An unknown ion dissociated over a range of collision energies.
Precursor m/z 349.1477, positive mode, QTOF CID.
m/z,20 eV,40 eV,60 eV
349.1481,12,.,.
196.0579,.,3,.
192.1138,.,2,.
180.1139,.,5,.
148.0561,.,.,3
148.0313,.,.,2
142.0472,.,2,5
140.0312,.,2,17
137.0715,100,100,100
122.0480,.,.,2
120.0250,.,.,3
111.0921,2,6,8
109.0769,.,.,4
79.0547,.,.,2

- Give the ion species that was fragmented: [M+H]+
- Candidate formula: C17H18F2N4O2
- Please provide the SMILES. Cc1nn(C)c(C)c1C(=O)NC1CCN(c2c(F)cccc2F)C1=O
